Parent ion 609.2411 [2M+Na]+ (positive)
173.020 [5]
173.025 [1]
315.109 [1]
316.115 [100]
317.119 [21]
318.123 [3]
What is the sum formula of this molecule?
C15H19NO5
PRECURSOR_FORMULA:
C30H38N2NaO10+
Interpreted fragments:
316.115 C15H19NNaO5+, 173.020 C8H6NaO3+
Deduced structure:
COc1ccc(O)c(C(=O)N2CCC(CC(=O)O)CC2)c1
Instrument:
Bruker timsTOF Pro 2
Collision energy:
40 eV
Collision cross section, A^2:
235.8
